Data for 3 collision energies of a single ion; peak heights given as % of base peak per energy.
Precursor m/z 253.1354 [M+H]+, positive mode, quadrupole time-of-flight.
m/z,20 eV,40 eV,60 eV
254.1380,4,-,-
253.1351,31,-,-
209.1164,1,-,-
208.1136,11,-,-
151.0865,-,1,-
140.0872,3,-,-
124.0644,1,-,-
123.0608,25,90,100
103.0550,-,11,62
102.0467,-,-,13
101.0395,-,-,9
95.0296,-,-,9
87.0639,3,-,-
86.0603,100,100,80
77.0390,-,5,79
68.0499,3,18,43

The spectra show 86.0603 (C4H8NO+) as the strongest signal at low energy, with 123.0608 (C8H8F+) taking its place at high energy.
Can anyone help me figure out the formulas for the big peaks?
208.1136 C12H15FNO+; 123.0608 C8H8F+; 102.0467 C8H6+; 86.0603 C4H8NO+; 77.0390 C6H5+; 68.0499 C4H6N+
Deduce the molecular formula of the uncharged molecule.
C13H17FN2O2
Deduced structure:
Cc1ccc(CNC(=O)C2CC(O)CN2)cc1F
